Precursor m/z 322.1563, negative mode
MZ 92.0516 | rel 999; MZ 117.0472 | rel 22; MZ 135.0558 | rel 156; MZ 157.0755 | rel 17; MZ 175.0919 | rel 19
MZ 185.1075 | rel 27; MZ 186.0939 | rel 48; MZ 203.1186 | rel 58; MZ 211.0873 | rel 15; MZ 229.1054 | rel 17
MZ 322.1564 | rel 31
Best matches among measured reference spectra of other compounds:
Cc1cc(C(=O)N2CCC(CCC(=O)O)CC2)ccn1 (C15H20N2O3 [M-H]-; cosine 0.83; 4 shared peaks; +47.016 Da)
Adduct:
[M-H]-
Candidate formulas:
C19H21N3O2 (+0.6 ppm), C11H22F5N3O2 (+1.1 ppm), C12H18FN9O (+5.4 ppm), C15H27ClFNO3 (-8.6 ppm); 29 CHNOPSFCl formulas within 10 ppm
Write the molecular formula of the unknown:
C19H21N3O2
Which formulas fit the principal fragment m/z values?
203.1186 C12H15N2O-; 186.0939 C12H12NO-; 135.0558 C7H7N2O-; 92.0516 C6H6N-
Write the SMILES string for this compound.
Cc1cccc(C(=O)N2CCC(C(=O)Nc3ccccc3)CC2)n1
Annotated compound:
1-(6-methylpyridine-2-carbonyl)-N-phenylpiperidine-4-carboxamide
Which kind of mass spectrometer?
Bruker timsTOF Pro 2
Energy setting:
40 eV
Collision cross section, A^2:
188.7
